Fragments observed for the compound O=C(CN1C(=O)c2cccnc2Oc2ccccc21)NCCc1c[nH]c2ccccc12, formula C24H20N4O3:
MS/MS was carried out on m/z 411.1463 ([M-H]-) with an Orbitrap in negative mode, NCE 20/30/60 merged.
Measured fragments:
107.037:17 120.045:17 133.040:15 147.056:8 148.040:15 161.035:33 165.066:100 197.071:8 225.066:10 233.071:13 268.072:10 411.145:30
